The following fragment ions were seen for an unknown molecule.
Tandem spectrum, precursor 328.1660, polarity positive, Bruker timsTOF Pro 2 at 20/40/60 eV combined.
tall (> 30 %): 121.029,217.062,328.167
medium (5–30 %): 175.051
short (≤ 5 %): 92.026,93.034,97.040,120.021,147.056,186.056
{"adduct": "[M+H]+", "formula": "C18H21N3O3", "smiles": "Cc1nc(COc2ccccc2C(=O)N2CC3CCCC3C2)no1"}
